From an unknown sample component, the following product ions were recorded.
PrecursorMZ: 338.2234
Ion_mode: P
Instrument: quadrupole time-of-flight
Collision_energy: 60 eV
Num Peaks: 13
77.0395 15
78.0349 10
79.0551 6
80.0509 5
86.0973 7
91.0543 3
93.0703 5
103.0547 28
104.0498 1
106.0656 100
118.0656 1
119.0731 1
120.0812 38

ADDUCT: [M+H]+
FRAGMENTS: 120.0812 C8H10N+, 106.0656 C7H8N+, 103.0547 C8H7+, 93.0703 C7H9+, 86.0973 C5H12N+, 79.0551 C6H7+, 78.0349 C5H4N+, 77.0395 C6H5+
DIAGNOSTIC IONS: 120.0812 = phenylalanine immonium; 91.0543 = benzyl/tropylium; 77.0395 = phenyl
FORMULA: C21H27N3O
GROUPS: amide, secondary amine, benzene ring, pyridine, piperidine
SMILES: CC(NC(Cc1ccccc1)C(=O)N1CCCCC1)c1ccncc1
